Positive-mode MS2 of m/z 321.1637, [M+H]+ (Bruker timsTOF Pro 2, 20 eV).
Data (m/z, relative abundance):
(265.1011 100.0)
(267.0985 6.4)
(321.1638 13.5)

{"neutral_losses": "C4H8 (butene) to 265.1011", "formula": "C17H24N2O2S", "smiles": "CC(C)(C)N(CCS(C)(=O)=O)Cc1ccc2ccccc2n1", "name": "tert-butyl(2-methanesulfonylethyl)[(quinolin-2-yl)methyl]amine"}
